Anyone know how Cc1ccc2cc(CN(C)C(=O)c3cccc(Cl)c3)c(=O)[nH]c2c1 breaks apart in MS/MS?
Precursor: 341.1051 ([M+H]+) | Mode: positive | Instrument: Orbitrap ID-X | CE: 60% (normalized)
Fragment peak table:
major [> 30 %]: 172.0757 [C11H10NO+] / 144.0806 [C10H10N+] | moderate [5–30 %]: 148.0391 | minor [≤ 5 %]: 191.0816 / 160.0756 [C10H10NO+] / 157.0521 / 129.0696 / 117.0696
